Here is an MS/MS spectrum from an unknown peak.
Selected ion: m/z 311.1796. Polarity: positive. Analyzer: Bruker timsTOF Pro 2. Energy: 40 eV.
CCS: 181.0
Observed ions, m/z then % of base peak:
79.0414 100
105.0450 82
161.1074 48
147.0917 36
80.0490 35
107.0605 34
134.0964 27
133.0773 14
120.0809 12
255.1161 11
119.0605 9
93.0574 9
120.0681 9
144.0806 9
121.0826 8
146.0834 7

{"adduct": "[M+H]+", "formula": "C16H26N2O2S", "smiles": "CCC(CC)CS(=O)(=O)N1CC(C)(C)C1c1ccncc1"}
